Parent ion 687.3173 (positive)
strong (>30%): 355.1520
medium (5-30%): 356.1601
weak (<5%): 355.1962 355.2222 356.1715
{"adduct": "[2M+Na]+", "formula": "C20H20N4O", "fragments": "355.1520 C20H20N4NaO+", "instrument": "Bruker timsTOF Pro 2", "collision_energy": "60 eV", "ccs": "266.4"}
